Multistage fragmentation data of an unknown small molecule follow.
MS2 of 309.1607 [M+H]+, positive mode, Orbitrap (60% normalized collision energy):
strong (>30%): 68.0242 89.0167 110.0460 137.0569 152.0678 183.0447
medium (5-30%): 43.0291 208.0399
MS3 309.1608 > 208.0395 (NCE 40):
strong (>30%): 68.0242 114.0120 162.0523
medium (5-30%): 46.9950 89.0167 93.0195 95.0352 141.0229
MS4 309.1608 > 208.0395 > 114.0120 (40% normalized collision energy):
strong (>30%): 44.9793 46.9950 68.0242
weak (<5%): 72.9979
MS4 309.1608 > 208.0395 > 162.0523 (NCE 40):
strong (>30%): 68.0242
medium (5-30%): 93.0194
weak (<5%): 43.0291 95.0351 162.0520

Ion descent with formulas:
C12H21N8S+ -(C6H15N)-> C6H6N7S+ -(C3H2N4)-> C3H4N3S+
C12H21N8S+ -(C6H15N)-> C6H6N7S+ -(CH2S)-> C5H4N7+
Write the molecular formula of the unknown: C12H20N8S. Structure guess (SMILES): CSc1ncn(-c2nc(NC(C)C)nc(NC(C)C)n2)n1. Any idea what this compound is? 6-[3-(METHYLSULFANYL)-1H-1,2,4-TRIAZOL-1-YL]-N2,N4-BIS(PROPAN-2-YL)-1,3,5-TRIAZINE-2,4-DIAMINE.
